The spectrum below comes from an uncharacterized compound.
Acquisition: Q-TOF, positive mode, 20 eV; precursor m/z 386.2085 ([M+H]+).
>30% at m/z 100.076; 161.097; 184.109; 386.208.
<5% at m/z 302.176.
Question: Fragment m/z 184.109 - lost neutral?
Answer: C13H14O2
Question: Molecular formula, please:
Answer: C21H27N3O4
Question: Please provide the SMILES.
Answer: COc1ccc2c(c1)CCCC2CC(=O)N1CC(OC)CC1c1nnc(C)o1
